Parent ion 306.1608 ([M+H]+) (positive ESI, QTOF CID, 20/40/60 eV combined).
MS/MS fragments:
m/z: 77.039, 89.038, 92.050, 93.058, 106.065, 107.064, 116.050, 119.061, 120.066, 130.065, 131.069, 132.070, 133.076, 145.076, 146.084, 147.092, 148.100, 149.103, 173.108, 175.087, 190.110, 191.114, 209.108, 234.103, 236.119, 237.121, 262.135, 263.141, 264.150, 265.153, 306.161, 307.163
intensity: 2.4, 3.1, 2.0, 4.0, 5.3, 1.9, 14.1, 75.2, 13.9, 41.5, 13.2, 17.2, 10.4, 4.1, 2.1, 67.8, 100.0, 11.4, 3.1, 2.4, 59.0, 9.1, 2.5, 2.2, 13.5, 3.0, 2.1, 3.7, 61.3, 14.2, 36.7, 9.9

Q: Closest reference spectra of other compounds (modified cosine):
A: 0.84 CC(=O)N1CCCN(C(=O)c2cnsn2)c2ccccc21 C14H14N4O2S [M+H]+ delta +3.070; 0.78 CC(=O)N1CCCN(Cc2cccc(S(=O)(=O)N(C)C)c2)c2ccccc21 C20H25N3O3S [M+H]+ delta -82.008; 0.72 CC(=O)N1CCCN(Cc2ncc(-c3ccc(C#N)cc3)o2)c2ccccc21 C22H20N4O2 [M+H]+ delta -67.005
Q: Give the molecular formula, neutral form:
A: C19H19N3O
Q: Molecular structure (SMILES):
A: CC(=O)N1CCCN(Cc2cccc(C#N)c2)c2ccccc21
